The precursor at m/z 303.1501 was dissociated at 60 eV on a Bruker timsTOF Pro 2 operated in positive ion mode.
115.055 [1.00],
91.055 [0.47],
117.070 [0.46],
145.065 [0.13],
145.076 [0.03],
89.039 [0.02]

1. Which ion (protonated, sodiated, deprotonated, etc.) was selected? [M+H]+
2. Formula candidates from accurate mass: C8H21F2N6O2P (-1.1 ppm), C20H18N2O (+3.0 ppm), C11H24ClFN2O4 (+6.5 ppm), C16H24ClFO2 (-6.8 ppm); 31 CHNOPSFCl formulas within 10 ppm
3. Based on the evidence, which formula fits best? C20H18N2O
4. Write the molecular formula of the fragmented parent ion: C20H19N2O+
5. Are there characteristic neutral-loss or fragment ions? 91.055 = benzyl/tropylium
6. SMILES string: N#Cc1cccc(C2(NC(=O)c3ccc4c(c3)CCC4)CC2)c1
